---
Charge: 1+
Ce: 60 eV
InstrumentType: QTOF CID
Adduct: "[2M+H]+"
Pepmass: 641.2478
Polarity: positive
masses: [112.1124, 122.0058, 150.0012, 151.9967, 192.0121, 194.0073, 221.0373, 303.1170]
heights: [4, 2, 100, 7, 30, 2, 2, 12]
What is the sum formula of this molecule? C16H20N2O3S
Functional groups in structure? amide; alcohol; pyrrolidine; thiophene
Library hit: 2-{1-[5-methyl-3-(thiophen-2-yl)-1,2-oxazole-4-carbonyl]pyrrolidin-3-yl}propan-2-ol
Give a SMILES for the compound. Cc1onc(-c2cccs2)c1C(=O)N1CCC(C(C)(C)O)C1
